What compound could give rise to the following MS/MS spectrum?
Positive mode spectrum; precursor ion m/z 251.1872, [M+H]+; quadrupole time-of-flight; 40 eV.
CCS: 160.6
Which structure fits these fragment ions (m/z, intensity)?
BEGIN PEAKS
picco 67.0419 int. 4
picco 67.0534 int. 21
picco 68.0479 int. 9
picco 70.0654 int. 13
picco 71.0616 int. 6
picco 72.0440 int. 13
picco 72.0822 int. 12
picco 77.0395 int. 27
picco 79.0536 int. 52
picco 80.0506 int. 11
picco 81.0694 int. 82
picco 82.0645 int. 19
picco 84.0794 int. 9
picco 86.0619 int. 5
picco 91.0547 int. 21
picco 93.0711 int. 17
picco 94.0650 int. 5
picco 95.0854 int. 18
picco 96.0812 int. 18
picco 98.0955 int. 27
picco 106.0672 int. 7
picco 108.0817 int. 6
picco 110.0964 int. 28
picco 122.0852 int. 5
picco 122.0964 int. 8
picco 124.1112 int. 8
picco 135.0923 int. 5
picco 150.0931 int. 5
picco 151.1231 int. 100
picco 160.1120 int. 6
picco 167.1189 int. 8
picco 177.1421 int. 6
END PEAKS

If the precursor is [M+H]+, then M = 251.1872 - 1.0073 = 250.1799 Da.
Candidates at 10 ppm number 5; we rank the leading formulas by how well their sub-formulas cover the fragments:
C13H22N4O +2.2 ppm, 91%
C10H23FN4O2 -2.3 ppm, 12%
C11H27N2O2P -4.4 ppm, 10%
C12H27ClN2O -5.1 ppm, 3%
Fragments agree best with C13H22N4O, which has 5 rings plus double bonds and a +2.2 ppm error.
Identify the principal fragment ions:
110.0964 C7H12N+, loss of C6H11N3O
98.0955 C6H12N+, loss of C7H11N3O
91.0547 C7H7+, loss of C6H16N4O
81.0694 C6H9+, loss of C7H14N4O
79.0536 C6H7+, loss of C7H16N4O
77.0395 C6H5+, loss of C7H18N4O
67.0534 C5H7+, loss of C8H16N4O
Here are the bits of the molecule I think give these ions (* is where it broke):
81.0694 *C1CCCCC1*
79.0536 *C1CCCCC1*
All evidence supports C13H22N4O with the connectivity C=C(C)CNC1CCCCC1n1cc(CO)nn1.
